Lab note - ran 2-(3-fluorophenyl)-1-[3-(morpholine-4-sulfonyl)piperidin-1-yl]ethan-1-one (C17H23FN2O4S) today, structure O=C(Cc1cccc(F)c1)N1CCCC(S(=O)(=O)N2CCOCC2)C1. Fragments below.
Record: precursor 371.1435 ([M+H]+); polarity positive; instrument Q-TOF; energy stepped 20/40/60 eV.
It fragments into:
Mz:84.0813; ab:1.000 / Mz:109.0452; ab:0.284 / Mz:220.1137; ab:0.592 / Mz:235.1113; ab:0.042 / Mz:284.0761; ab:0.132 / Mz:371.1441; ab:0.590
